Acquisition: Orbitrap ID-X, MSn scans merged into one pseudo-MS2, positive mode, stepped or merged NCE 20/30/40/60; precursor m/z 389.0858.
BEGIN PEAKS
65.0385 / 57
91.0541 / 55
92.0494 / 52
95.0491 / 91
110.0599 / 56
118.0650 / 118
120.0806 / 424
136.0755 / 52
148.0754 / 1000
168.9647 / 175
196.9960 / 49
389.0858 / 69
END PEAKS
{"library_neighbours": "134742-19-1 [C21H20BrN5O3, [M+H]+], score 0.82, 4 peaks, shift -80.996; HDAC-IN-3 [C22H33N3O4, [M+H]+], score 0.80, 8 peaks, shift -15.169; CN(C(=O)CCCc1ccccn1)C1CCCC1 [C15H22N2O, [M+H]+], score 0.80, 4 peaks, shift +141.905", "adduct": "[M+H]+", "formula": "C19H21BrN2O2", "fragments": "148.0754 C9H10NO+, 120.0806 C8H10N+, 118.0650 C8H8N+", "groups": "amide, benzene ring, pyridine, aryl bromide", "smiles": "CC(C)(C(=O)NCc1cc2c([nH]c1=O)CCC2)c1ccccc1Br"}
